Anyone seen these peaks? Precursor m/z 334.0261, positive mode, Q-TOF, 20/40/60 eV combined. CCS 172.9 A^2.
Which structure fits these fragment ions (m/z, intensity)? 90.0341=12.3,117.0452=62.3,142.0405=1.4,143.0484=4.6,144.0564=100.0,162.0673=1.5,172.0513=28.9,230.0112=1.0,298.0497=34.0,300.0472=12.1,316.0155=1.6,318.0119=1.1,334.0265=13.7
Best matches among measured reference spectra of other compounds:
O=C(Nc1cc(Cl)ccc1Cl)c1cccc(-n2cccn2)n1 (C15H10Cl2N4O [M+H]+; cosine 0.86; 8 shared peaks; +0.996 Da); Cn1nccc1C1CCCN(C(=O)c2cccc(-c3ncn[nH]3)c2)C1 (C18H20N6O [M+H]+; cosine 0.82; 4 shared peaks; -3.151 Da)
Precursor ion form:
[M+H]+
Candidate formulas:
C14H9Cl2N5O (+1.2 ppm), C10H4FN9O2S (-1.3 ppm), C10H12F4NO3PS (-7.0 ppm); 94 CHNOPSFCl formulas within 10 ppm
What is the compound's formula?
C14H9Cl2N5O
What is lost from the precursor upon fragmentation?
ClH (hydrogen chloride) to 298.0497
Candidate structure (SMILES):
O=C(Nc1cncc(Cl)c1Cl)c1cccc(-n2cccn2)n1
